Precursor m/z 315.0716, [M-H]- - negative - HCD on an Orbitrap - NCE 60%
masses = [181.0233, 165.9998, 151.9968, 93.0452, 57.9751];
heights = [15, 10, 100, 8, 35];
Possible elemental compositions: C13H15F2N2O3P (+0.1 ppm), C8H17ClN4O7 (+0.9 ppm), C11H18F2O6S (-1.1 ppm), C15H13FN4OS (-1.7 ppm), C13H16O9 (-1.8 ppm); 32 CHNOPSFCl formulas within 5 ppm. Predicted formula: C15H13FN4OS. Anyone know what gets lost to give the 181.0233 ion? C7H6N2O. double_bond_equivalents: 11. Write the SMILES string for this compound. CN(CC(=O)Nc1cccnc1)c1nc2c(F)cccc2s1.
